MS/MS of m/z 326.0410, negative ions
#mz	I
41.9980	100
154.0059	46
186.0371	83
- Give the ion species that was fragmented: [M-H]-
- Monoisotopic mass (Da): 327.0485
- Give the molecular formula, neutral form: C18H14ClNOS
- Label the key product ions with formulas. 154.0059 C7H5ClNO-; 41.9980 CNO-
- Tentative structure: O=C(NCc1ccccc1-c1ccsc1)c1cccc(Cl)c1
- Instrument: Orbitrap ID-X
- Energy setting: NCE 45%
